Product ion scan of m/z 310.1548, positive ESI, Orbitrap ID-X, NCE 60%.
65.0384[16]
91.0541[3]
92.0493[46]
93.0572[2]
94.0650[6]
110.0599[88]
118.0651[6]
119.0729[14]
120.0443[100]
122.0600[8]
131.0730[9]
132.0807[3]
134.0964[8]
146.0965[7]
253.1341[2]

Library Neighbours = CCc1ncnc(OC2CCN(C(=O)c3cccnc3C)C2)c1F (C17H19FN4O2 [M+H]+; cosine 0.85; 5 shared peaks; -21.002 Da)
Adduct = [M+H]+
Candidate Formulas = C18H19N3O2 (-0.7 ppm), C15H23ClF3N (+1.3 ppm), C13H19F4N3O (+3.6 ppm), C13H22F3N3S (-3.7 ppm); 14 CHNOPSFCl formulas within 5 ppm
Formula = C18H19N3O2
Smiles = Cc1ccc(N2CCN(C(=O)c3ccc(C)nc3)CC2=O)cc1
